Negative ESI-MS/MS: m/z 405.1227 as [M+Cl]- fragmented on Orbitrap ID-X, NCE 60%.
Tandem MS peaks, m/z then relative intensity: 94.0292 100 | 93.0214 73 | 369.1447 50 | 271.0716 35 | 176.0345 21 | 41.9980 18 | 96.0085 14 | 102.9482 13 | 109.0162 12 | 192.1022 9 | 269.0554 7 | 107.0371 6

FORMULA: C20H22N2O5
SMILES: COC(=O)c1ccc(NC(=O)c2ccnc(OCC3CCOCC3)c2)cc1
